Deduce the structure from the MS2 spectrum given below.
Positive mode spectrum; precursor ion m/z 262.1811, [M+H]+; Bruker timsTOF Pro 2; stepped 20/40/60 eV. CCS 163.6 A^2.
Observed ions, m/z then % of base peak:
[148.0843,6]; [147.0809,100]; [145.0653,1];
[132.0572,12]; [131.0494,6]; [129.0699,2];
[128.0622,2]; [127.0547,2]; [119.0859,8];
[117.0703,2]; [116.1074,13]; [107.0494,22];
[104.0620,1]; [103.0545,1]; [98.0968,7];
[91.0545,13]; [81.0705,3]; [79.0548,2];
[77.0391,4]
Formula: C16H23NO2
Smiles: Oc1ccc2c(c1)C(NC1CCCCC1O)CCC2
